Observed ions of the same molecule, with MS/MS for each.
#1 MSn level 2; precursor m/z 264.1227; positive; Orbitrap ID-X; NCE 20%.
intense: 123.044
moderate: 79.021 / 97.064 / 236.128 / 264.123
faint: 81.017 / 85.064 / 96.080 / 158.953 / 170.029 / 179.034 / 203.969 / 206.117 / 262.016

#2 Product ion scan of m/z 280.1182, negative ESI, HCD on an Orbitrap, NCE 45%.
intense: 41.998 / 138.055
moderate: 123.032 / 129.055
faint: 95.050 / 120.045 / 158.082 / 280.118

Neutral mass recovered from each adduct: 281.1260 from 264.1227 as [M+H-H2O]+, 281.1255 from 280.1182 as [M-H]-.
Write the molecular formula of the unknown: C14H19NO5
Key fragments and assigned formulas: from the [M+H-H2O]+ precursor, 236.128 C13H18NO3+; 206.117 C12H16NO2+; 123.044 C7H7O2+; 97.064 C6H9O+; 85.064 C5H9O+
Structure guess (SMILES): Cc1cc(C(=O)NCC2(C(=O)O)CCOCC2)c(C)o1
